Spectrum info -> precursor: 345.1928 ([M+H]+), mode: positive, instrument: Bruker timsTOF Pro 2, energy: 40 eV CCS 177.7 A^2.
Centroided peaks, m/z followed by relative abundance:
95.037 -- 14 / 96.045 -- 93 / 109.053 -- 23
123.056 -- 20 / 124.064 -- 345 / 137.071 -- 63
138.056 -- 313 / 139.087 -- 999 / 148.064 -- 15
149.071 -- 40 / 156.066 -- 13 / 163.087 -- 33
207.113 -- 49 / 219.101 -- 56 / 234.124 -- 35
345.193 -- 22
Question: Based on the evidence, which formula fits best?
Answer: C18H24N4O3
Question: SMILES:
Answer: CC(C)c1cc(C(=O)N2CCC(Oc3cccnc3N(C)C)C2)no1
